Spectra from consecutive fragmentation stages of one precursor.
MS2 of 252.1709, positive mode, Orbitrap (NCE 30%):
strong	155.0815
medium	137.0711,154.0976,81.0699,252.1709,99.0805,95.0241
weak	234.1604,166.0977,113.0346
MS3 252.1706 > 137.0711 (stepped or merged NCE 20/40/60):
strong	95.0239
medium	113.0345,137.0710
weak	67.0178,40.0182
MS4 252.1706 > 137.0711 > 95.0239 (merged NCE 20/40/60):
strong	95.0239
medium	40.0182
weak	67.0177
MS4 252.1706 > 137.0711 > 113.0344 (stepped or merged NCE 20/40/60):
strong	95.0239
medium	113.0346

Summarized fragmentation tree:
C13H22N3O2+ -(C6H13NO)-> C7H9N2O+ -(C3H6)-> C4H3N2O+
Adduct	[M+H]+
Formula	C13H21N3O2
Smiles	C(=O)(NCC1CCCCO1)c1ccn(C(C)C)n1
